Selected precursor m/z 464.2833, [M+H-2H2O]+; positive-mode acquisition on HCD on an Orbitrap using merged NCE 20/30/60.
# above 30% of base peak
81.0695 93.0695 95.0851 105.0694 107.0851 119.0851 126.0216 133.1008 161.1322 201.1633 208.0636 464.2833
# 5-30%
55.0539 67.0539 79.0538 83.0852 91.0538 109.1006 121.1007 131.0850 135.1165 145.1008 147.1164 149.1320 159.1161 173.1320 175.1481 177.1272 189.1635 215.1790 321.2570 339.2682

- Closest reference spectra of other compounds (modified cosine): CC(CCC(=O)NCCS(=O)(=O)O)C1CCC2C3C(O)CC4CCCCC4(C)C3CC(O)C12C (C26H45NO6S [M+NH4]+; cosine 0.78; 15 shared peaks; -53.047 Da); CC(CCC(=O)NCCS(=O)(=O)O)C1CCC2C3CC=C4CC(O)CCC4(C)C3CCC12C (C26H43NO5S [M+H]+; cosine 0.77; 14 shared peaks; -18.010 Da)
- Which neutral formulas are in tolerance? C26H45NO6S (+0.8 ppm), C26H46Cl2F3N (+2.4 ppm), C20H46N5O5PS (+2.9 ppm), C24H42ClF4N3O (+3.8 ppm); 51 CHNOPSFCl formulas within 5 ppm
- Formula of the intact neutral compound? C26H45NO6S
- What's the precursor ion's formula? C26H42NO4S+
- Count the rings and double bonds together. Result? 5
- Where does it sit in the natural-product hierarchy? Terpenoids; Steroids
- Functional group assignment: amide; alcohol; sulfonic acid; steroid-type tetracycle
- Name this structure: Taurodeoxycholic acid
- What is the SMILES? CC(CCC(=O)NCCS(=O)(=O)O)C1CCC2C3CCC4CC(O)CCC4(C)C3CC(O)C12C
- Which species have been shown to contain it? Homo sapiens
